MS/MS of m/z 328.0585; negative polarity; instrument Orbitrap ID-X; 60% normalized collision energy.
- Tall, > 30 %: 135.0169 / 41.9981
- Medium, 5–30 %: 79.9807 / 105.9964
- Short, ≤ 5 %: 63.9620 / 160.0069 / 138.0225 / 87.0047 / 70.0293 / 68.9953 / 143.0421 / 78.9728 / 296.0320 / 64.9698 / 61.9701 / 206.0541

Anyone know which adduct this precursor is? [M-H]-
Anyone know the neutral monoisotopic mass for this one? 329.0657
Formula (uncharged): C10H14F3N3O4S
Which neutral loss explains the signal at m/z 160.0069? C5H7F3N2O
Structurally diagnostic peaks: 41.9981 = cyanate
Candidate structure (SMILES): C(COC)S(=O)(=O)NC(=O)C(C)n1ccc(C(F)(F)F)n1
